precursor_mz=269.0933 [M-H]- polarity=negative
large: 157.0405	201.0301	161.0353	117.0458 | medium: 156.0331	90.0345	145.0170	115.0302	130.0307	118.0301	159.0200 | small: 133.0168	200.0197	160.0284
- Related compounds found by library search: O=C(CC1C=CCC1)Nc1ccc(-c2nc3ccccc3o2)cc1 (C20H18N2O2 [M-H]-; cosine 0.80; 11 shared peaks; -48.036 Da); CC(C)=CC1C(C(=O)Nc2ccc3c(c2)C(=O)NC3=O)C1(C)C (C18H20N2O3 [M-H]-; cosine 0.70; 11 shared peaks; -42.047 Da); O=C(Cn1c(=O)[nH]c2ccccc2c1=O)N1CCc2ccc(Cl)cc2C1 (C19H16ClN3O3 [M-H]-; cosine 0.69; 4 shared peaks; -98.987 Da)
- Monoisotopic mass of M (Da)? 270.1004
- Which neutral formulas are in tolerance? C15H14N2O3 (+0.5 ppm), C7H18N4O5S (+2.9 ppm), C12H15FN2O4 (-3.7 ppm); 29 CHNOPSFCl formulas within 10 ppm
- what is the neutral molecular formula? C15H14N2O3
- Give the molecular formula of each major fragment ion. 201.0301 C10H5N2O3-, 161.0353 C8H5N2O2-, 157.0405 C9H5N2O-, 156.0331 C9H4N2O-, 145.0170 C8H3NO2-, 117.0458 C7H5N2-, 115.0302 C7H3N2-, 90.0345 C6H4N-
- Compound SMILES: O=C(CC1C=CCC1)Nc1ccc2c(c1)C(=O)NC2=O
- Which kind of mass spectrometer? Bruker timsTOF Pro 2
- Which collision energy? 60 eV
- CCS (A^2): 176.3
